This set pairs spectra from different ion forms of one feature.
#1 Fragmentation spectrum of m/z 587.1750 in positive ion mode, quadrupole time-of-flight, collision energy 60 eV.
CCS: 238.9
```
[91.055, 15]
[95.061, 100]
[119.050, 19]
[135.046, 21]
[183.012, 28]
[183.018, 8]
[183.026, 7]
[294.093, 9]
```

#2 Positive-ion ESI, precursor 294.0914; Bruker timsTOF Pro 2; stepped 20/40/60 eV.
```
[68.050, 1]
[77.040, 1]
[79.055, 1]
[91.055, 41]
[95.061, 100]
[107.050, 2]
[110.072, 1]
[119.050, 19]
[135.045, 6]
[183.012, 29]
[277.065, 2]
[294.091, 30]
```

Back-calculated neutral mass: 293.0839 from 587.1750 as [2M+H]+, 293.0841 from 294.0914 as [M+H]+.
{"formula": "C13H15N3O3S", "fragments": "from the [2M+H]+ precursor, 119.050 C8H7O+; 95.061 C5H7N2+; 91.055 C7H7+", "smiles": "c1(S(=O)(=O)NCCc2cn[nH]c2)cccc2c1OCC2"}
